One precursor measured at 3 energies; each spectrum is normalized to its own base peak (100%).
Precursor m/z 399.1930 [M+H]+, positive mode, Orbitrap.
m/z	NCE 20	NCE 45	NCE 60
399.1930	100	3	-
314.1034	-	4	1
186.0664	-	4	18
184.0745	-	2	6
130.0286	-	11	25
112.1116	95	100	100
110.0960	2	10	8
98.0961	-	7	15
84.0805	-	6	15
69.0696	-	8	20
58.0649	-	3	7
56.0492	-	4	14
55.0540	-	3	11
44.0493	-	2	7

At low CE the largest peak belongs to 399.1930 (C23H23N6O+); by high CE, 112.1116 (C7H14N+) is largest.
FORMULA	C23H22N6O
NAME	4-(3-{1-[2-(PIPERIDIN-1-YL)ETHYL]-1H-1,3-BENZODIAZOL-5-YL}-1,2,4-OXADIAZOL-5-YL)BENZONITRILE
SMILES	N#Cc1ccc(-c2nc(-c3ccc4c(c3)ncn4CCN3CCCCC3)no2)cc1
